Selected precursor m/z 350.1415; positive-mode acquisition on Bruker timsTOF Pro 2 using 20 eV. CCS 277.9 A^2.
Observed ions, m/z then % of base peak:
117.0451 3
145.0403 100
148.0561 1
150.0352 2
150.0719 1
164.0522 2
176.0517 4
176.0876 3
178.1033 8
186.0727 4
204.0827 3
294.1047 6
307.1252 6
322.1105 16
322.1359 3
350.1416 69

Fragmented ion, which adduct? [M+H]+. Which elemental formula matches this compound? C19H16FN5O. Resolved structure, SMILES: c12c(F)cccc1N(C(=O)c1ccc(-n3cnnn3)cc1)CC21CCC1. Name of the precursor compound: 4'-fluoro-1'-[4-(1H-1,2,3,4-tetrazol-1-yl)benzoyl]-1',2'-dihydrospiro[cyclobutane-1,3'-indole].
